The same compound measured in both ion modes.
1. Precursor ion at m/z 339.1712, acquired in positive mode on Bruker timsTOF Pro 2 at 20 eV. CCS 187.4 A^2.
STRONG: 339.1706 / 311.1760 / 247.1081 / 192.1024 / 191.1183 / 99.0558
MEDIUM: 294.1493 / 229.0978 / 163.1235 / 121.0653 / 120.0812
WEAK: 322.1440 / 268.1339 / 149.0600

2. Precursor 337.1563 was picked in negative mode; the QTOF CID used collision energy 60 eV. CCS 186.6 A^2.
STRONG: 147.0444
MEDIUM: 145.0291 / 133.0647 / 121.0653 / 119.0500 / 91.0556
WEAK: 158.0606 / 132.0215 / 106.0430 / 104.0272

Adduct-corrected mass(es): 338.1639 from 339.1712 as [M+H]+; 338.1636 from 337.1563 as [M-H]-.
What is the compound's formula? C20H22N2O3
Fragment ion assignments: from the [M-H]- precursor, 147.0444 C9H7O2-, 145.0291 C9H5O2-, 121.0653 C8H9O-, 119.0500 C8H7O-, 91.0556 C7H7-
Identify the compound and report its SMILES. Cc1cccc(C2C(=O)NCCN2C(=O)Cc2ccc(C)c(O)c2)c1
